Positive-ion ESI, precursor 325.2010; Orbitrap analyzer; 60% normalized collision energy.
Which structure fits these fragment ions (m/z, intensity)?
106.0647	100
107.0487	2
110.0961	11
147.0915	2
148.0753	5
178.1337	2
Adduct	[M+H]+
Candidate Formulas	C18H28O5 (+0.2 ppm), C16H30F2O2S (+0.8 ppm), C11H28N6O3S (-2.0 ppm), C15H29FO6 (-3.4 ppm), C19H24N4O (-4.0 ppm); 14 CHNOPSFCl formulas within 5 ppm
Formula	C19H24N4O
Smiles	CC(=O)Nc1ccc(CN2C3CCC2CC(n2cccn2)C3)cc1
